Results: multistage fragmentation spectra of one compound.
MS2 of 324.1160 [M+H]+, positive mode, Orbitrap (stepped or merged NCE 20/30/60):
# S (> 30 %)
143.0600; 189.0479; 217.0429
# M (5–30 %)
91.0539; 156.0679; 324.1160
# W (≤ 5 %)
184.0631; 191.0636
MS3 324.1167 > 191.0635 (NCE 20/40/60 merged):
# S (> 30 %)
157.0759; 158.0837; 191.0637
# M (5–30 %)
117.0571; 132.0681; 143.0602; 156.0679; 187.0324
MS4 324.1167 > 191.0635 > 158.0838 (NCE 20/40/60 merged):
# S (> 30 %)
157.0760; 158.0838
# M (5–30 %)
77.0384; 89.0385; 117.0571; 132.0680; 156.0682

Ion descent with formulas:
C18H18N3OS+ -(C8H7NO)-> C10H11N2S+ -(HS)-> C10H10N2+
Write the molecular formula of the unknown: C18H17N3OS
Resolved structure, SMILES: Cc1nc2ccccc2nc1SCC(=O)NCc1ccccc1
